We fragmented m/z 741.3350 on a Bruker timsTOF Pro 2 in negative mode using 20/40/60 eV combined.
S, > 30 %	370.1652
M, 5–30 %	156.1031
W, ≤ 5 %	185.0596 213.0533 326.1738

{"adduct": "[2M-H]-", "formula": "C19H24F3NO3", "smiles": "CC(Cc1cccc(C(F)(F)F)c1)C(=O)N1CCCC(CCC(=O)O)C1"}
